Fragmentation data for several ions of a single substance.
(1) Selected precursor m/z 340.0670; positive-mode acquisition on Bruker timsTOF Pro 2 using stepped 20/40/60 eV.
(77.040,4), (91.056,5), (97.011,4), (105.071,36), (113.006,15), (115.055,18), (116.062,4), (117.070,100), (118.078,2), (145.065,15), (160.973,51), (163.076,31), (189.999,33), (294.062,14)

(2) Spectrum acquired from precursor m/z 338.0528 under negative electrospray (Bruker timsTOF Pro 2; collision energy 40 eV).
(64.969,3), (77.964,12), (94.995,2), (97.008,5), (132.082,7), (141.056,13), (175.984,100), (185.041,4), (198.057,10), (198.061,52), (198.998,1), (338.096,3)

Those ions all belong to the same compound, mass 339.0597 from 340.0670 as [M+H]+; 339.0601 from 338.0528 as [M-H]-.
formula: C15H17NO4S2
fragments: from the [M-H]- precursor, 175.984 C5H6NO2S2-, 132.082 C9H10N-, 97.008 C8H-, 77.964 NO2S-, 64.969 HO2S-
smiles: c1(S(=O)(=O)NCCc2ccc(CC(=O)O)cc2)ccc(C)s1
